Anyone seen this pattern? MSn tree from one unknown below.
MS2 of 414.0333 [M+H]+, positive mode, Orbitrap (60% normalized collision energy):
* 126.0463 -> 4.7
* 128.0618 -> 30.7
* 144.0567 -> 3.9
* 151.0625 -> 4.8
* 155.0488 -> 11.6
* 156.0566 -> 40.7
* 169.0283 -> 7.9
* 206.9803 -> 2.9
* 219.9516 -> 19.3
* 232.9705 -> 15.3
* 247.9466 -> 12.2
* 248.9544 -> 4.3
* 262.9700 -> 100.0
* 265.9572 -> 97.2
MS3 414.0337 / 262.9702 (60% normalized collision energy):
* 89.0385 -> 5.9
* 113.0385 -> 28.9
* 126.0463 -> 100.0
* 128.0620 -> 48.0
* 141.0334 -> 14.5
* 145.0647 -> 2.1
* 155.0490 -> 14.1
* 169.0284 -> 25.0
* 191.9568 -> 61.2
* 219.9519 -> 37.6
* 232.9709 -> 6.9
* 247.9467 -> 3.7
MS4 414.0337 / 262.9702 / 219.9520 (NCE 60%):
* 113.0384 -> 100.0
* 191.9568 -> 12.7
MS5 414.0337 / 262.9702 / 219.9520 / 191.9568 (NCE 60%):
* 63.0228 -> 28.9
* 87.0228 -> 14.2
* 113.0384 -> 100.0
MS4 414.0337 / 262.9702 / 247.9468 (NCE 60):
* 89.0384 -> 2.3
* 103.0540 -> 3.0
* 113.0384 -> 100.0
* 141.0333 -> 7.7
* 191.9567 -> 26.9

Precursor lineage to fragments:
C20H17BrNO4+, minus C8H9NO2 gives C12H8BrO2+, minus C2H3O gives C10H5BrO+, minus CO gives C9H5Br+
C20H17BrNO4+, minus C8H9NO2 gives C12H8BrO2+, minus CH3 gives C11H5BrO2+
Question: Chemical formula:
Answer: C20H16BrNO4
Question: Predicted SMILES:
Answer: COc1c(C(=O)Nc2ccc3c(c2)OCCO3)cc2ccccc2c1Br
